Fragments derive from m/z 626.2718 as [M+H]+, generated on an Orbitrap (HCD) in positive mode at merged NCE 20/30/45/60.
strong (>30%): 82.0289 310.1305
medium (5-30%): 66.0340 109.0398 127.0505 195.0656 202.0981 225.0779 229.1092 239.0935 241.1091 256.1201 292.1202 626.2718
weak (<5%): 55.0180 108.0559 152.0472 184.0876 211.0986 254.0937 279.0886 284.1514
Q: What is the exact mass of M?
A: 625.2649
Q: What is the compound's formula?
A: C33H35N7O6
Q: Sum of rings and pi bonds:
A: 20
Q: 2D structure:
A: O=C(C=C)Nc1cc(Nc2ncc(C(=O)Nc3cc(NC(=O)c4cc(OC)c(OC)c(OC)c4)ccc3C)c(NC)n2)ccc1C
Q: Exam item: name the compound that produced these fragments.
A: CHMFL-BMX-078
